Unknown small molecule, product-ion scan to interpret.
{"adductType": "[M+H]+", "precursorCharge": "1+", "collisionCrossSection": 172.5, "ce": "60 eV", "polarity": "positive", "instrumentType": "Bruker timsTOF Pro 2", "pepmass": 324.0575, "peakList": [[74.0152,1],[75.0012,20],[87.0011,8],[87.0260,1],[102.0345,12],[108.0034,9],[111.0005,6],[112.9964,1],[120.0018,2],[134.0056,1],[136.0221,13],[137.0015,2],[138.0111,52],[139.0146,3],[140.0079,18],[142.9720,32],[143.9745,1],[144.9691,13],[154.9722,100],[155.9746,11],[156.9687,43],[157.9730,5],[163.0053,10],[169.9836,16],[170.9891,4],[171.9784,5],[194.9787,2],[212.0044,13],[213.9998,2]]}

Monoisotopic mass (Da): 323.0495. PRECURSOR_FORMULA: C14H15ClN3O2S+. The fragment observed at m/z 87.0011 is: C2H3N2S+. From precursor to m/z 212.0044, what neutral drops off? C6H8O2. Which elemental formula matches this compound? C14H14ClN3O2S. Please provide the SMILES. O=C(COCC1CC1)Nc1nsc(-c2ccccc2Cl)n1.
